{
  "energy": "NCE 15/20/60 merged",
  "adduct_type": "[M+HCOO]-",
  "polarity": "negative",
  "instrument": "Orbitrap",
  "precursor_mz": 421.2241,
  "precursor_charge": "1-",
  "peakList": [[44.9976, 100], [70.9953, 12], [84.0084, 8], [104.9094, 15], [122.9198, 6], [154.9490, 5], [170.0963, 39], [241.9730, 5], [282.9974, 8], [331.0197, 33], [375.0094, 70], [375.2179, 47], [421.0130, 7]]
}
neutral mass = 376.2263
candidate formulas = C23H36S2 (+0.1 ppm), C15H29F5N4O (-0.7 ppm), C23H28N4O (-1.1 ppm); 19 CHNOPSFCl formulas within 5 ppm
formula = C23H28N4O
neutral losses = CH2O2 (formic acid from the adduct) to 375.2179
smiles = CCc1cccc2c(C3CCN(c4ncccc4C(=O)N(C)C)CC3)c[nH]c12
